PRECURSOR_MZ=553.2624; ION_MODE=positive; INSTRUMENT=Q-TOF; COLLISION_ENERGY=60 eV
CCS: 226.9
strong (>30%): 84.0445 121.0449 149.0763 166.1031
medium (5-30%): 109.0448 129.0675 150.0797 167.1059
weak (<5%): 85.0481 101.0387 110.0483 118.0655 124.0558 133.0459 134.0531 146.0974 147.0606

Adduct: [2M+H]+. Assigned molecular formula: C15H17FN2O2. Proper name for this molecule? (2R)-N-{[1-(4-fluorophenyl)cyclopropyl]methyl}-5-oxopyrrolidine-2-carboxamide. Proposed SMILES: O=C1CCC(C(=O)NCC2(c3ccc(F)cc3)CC2)N1.
